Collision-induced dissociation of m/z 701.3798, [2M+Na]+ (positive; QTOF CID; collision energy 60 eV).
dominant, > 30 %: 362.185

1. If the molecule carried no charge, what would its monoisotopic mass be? 339.1947
2. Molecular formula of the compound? C20H25N3O2
3. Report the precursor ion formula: C40H50N6NaO4+
4. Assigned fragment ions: 362.185 C20H25N3NaO2+
